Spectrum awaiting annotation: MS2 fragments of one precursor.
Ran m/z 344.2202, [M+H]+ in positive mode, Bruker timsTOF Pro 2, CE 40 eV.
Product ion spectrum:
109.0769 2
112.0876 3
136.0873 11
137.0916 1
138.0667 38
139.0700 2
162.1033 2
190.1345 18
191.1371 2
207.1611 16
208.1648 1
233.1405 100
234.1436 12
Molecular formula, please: C17H25N7O. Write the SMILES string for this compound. Cc1cc(N2CCC(NC(=O)Nc3cc(C)nn3C)CC2)nc(C)n1.
